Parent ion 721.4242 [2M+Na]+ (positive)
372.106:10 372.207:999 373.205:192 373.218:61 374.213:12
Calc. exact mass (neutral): 349.2166
Anyone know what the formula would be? C19H28FN3O2
MS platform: Bruker timsTOF Pro 2
Collision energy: 20 eV
CCS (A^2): 285.8
